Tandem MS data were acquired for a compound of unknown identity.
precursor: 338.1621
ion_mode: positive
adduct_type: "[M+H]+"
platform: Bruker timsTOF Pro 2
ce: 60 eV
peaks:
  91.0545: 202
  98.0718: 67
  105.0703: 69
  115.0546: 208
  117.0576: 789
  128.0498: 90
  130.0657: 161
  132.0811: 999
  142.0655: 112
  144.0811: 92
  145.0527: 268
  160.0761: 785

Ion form [M+H]+; neutral M computed as 338.1621 - 1.0073 = 337.1548.
Formula: C18H19N5O2, +2.8 ppm, RDBE 12 (one of 36 candidates at 10 ppm).
Main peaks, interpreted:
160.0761 C10H10NO+, loss of C8H10N4O
145.0527 C7H5N4+, loss of C11H15NO2
132.0811 C9H10N+, loss of C9H10N4O2
130.0657 C9H8N+, loss of C9H12N4O2
117.0576 C8H7N+, loss of C10H13N4O2
115.0546 C9H7+, loss of C9H13N5O2
91.0545 C7H7+, loss of C11H13N5O2; benzyl/tropylium
Annotated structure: N-[1-(2-cyanoethyl)-5-methyl-1H-pyrazol-3-yl]-1-methyl-2-oxo-1,2,3,4-tetrahydroquinoline-4-carboxamide (C18H19N5O2), Cc1cc(NC(=O)C2CC(=O)N(C)c3ccccc32)nn1CCC#N
